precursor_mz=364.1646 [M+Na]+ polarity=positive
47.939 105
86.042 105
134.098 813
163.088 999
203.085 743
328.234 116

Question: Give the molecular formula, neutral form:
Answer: C19H23N3O3
Question: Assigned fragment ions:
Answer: 163.088 C9H11N2O+; 134.098 C9H12N+
Question: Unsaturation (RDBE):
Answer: 10
Question: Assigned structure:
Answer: CC1CCn2ncc(C(=O)N(Cc3ccccc3)C(C)C(=O)O)c2C1
Question: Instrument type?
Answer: Bruker timsTOF Pro 2
Question: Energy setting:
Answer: 20 eV
Question: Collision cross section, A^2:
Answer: 193.7
